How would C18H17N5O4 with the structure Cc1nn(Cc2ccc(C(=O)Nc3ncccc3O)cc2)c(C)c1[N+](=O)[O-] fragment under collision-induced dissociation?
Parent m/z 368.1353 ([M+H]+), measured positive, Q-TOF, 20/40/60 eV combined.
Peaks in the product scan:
BEGIN PEAKS
105.0337|23 "C7H5O+"
118.0417|29 "C6H4N3+"
183.0923|17 "C12H11N2+"
184.0998|42 "C12H12N2+"
199.0875|26 "C12H11N2O+"
227.0820|99 "C13H11N2O2+"
258.0874|34 "C13H12N3O3+"
368.1355|100 "C18H18N5O4+"
END PEAKS
Collision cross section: 199.2
